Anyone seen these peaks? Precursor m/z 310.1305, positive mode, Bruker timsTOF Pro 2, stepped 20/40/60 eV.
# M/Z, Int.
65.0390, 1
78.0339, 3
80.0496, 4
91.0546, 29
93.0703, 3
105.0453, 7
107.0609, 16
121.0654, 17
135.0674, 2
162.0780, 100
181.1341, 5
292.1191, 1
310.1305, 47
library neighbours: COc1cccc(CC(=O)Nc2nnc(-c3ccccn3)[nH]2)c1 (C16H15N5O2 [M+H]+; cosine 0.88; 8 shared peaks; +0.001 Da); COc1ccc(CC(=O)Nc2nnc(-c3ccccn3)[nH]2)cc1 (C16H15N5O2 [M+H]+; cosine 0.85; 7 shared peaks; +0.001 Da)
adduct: [M+H]+
candidate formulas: C16H15N5O2 (+2.1 ppm), C15H20ClN3O2 (-3.8 ppm), C15H19NO6 (+6.4 ppm), C10H20ClN5O4 (+9.2 ppm); 32 CHNOPSFCl formulas within 10 ppm
formula: C16H15N5O2
precursor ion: C16H16N5O2+
fragments: 162.0780 C7H8N5+; 121.0654 C8H9O+; 91.0546 C7H7+
diagnostic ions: 91.0546 = benzyl/tropylium
rdbe: 12
smiles: COc1ccccc1CC(=O)Nc1nnc(-c2ccccn2)[nH]1
